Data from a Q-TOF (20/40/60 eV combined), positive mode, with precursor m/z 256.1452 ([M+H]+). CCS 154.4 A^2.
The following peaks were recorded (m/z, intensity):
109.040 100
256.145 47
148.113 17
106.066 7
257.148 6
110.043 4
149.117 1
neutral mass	255.1372
formula	C15H17N3O
rdbe	9
smiles	Cc1cc(C(=O)N2CCCCc3ccccc32)[nH]n1
name	1-(3-methyl-1H-pyrazole-5-carbonyl)-2,3,4,5-tetrahydro-1H-1-benzazepine
